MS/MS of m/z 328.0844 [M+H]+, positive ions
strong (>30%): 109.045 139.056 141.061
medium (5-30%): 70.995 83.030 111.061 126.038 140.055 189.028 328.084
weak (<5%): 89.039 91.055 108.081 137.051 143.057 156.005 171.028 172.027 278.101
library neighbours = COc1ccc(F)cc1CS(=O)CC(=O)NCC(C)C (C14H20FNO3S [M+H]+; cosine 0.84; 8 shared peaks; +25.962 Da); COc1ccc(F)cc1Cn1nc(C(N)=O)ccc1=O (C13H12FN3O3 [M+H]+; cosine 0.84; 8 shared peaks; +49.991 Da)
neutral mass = 327.0763
candidate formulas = C15H10FN5O3 (+1.1 ppm), C15H18FNO2S2 (+2.5 ppm), C9H11FN9O2P (+4.2 ppm), C11H19Cl2N3O4 (+5.7 ppm); 70 CHNOPSFCl formulas within 10 ppm
formula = C15H18FNO2S2
precursor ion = C15H19FNO2S2+
diagnostic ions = 109.045 = fluorobenzyl, 91.055 = benzyl/tropylium
smiles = COc1ccc(F)cc1CS(=O)Cc1csc(C(C)C)n1
instrument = Bruker timsTOF Pro 2
collision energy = 20/40/60 eV combined
ccs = 164.2
